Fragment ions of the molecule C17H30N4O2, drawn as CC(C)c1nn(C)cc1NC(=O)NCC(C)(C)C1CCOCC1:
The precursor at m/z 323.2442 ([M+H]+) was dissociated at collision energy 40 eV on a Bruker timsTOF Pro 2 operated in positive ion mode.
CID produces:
81.071  0.02 [C6H9+]
98.072  0.04 [C4H8N3+]
109.077  0.03 [C6H9N2+]
123.093  0.04 [C7H11N2+]
124.051  0.53 [C5H6N3O+]
140.119  0.08 [C7H14N3+]
141.127  0.03 [C9H17O+]
166.099  1.00 [C8H12N3O+]
